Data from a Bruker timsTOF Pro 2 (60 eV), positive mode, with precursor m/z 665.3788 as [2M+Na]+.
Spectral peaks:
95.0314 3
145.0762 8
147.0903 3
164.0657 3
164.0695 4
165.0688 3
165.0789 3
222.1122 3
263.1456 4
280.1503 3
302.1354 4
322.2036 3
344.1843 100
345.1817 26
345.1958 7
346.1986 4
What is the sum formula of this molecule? C18H27NO4
Note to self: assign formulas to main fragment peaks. 344.1843 C18H27NNaO4+, 302.1354 C15H21NNaO4+, 222.1122 C12H16NO3+, 164.0695 C9H10NO2+
RDBE: 6
What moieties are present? amide, alcohol, methoxy, benzene ring, pyrrolidine
Putative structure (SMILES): COC1CC(CO)N(C(=O)COc2cc(C)ccc2C(C)C)C1
